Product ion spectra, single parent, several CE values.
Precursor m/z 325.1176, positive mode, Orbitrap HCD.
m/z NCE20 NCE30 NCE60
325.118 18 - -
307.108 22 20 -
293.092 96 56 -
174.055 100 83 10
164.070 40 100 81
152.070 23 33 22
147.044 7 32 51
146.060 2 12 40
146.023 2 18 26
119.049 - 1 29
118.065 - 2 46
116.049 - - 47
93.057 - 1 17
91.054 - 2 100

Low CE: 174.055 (C10H8NO2+) most intense. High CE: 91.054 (C7H7+) most intense.
Question: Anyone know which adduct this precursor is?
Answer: [M+H]+
Question: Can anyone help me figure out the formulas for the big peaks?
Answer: 307.108 C18H15N2O3+; 293.092 C17H13N2O3+; 174.055 C10H8NO2+; 164.070 C9H10NO2+; 152.070 C8H10NO2+; 147.044 C9H7O2+; 146.060 C9H8NO+; 146.023 C8H4NO2+
Question: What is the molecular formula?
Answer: C18H16N2O4
Question: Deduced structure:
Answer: COC(=O)c1cccc(NC(=O)Cc2noc3ccc(C)cc23)c1
